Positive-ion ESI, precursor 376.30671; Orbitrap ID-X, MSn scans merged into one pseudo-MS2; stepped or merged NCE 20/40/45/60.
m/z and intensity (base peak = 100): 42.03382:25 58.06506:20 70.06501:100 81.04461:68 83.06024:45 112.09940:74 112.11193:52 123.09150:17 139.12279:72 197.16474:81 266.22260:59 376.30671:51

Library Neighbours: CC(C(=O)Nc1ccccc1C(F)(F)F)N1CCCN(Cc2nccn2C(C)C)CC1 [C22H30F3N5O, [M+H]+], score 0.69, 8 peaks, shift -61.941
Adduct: [M+H]+
Formula: C21H37N5O
Fragments: 197.16474 C11H21N2O+; 112.09940 C6H12N2+; 70.06501 C4H8N+
Rdbe: 6
Smiles: CC(C(=O)N1CCCCCC1)N1CCCN(Cc2nccn2C(C)C)CC1
